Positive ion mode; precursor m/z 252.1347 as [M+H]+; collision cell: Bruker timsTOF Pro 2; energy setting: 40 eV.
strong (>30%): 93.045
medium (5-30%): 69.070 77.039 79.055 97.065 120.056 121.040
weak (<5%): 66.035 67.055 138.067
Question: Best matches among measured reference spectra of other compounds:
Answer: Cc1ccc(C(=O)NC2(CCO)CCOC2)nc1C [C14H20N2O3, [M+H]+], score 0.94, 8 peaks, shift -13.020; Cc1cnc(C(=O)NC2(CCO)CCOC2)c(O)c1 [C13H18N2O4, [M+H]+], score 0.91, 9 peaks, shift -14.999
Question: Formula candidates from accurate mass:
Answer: C12H17N3O3 (+1.7 ppm), C10H19F2N3S (+2.6 ppm), C11H22ClNO3 (-5.6 ppm), C10H14FN7 (-8.2 ppm), C12H20ClF2N (+8.7 ppm); 9 CHNOPSFCl formulas within 10 ppm
Question: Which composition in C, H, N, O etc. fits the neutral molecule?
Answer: C12H17N3O3
Question: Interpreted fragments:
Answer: 121.040 C6H5N2O+; 120.056 C6H6N3+; 97.065 C6H9O+; 93.045 C5H5N2+; 79.055 C6H7+; 77.039 C6H5+; 69.070 C5H9+; 66.035 C4H4N+
Question: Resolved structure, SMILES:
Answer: Cc1nccnc1C(=O)NC1(CCO)CCOC1
Question: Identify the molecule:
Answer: N-[3-(2-hydroxyethyl)oxolan-3-yl]-3-methylpyrazine-2-carboxamide
